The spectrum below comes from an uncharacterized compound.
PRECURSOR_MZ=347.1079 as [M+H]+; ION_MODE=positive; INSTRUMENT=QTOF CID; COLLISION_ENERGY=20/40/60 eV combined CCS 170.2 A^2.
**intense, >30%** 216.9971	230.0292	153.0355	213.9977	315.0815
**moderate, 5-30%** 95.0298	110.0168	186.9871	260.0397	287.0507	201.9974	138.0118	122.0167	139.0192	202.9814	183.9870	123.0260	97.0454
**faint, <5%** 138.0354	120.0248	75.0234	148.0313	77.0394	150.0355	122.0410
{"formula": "C14H19FN2O5S", "smiles": "CCNC(=O)CN(CC)S(=O)(=O)c1cc(F)ccc1C(=O)OC", "name": "methyl 2-{ethyl[(ethylcarbamoyl)methyl]sulfamoyl}-4-fluorobenzoate"}
